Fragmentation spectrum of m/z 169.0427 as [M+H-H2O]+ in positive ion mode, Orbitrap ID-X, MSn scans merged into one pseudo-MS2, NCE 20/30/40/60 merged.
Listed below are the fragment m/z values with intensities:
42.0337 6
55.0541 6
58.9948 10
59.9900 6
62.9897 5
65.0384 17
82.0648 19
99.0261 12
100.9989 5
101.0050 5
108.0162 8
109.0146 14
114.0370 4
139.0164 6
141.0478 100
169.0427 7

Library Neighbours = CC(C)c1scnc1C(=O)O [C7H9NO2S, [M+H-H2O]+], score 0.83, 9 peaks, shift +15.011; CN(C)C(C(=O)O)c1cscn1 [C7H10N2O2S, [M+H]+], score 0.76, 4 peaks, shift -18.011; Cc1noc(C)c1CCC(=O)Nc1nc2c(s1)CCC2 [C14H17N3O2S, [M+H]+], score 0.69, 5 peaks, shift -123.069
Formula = C7H10N2O2S
Fragments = 141.0478 C6H9N2S+; 114.0370 C5H8NS+
Smiles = CC(C)c1sc(N)nc1C(=O)O
Name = 2-amino-5-isopropylthiazole-4-carboxylic acid
